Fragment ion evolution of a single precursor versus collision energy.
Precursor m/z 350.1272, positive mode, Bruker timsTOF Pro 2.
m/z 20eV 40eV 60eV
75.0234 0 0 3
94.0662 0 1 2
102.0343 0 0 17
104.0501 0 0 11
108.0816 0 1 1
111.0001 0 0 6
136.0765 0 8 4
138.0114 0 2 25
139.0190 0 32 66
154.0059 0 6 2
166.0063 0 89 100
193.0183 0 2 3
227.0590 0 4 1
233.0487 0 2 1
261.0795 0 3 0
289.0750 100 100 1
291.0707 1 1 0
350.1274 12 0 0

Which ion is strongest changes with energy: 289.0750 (C15H14ClN2O2+) at the low end, 166.0063 (C8H5ClNO+) at the high end.
{"adduct": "[M+H]+", "fragments": "289.0750 C15H14ClN2O2+, 166.0063 C8H5ClNO+, 138.0114 C7H5ClN+, 104.0501 C7H6N+, 102.0343 C7H4N+", "formula": "C17H20ClN3O3", "smiles": "O=C(NCCO)c1ccc(NCc2noc3c2CCCC3)cc1Cl"}
